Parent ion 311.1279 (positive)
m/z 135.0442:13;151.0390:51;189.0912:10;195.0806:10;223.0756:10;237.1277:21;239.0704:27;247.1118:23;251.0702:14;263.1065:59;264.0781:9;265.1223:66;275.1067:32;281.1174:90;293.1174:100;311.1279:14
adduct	[M+H]+
formula	C19H18O4
precursor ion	C19H19O4+
neutral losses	H2O (water) to 293.1174, CH2O (formaldehyde) to 281.1174, H4O2 (two waters) to 275.1067
class	Phenanthrenes and derivatives / Phenanthrols
smiles	C1(O)CC(C)Cc2ccc3c(c21)C(=O)c1cccc(O)c1C3O
name	1,7,8-trihydroxy-3-methyl-2,3,4,7-tetrahydro-1H-benzo[a]anthracen-12-one
instrument	Orbitrap ID-X
collision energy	NCE 30%
